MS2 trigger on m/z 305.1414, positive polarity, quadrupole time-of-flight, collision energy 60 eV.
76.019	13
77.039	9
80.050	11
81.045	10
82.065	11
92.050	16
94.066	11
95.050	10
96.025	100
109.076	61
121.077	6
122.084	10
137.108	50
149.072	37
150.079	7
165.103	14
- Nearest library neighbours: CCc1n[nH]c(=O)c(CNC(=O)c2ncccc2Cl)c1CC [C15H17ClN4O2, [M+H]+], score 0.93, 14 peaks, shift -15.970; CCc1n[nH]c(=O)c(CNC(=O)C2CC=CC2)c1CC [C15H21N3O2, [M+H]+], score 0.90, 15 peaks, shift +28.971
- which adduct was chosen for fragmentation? [M+H]+
- Determine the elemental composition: C15H17FN4O2
- Which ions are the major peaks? 165.103 C9H13N2O+, 109.076 C6H9N2+, 96.025 C5H3FN+, 80.050 C5H6N+, 76.019 C5H2N+
- What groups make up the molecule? amide, pyridine, aryl fluoride
- Putative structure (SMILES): CCc1n[nH]c(=O)c(CNC(=O)c2ccc(F)cn2)c1CC
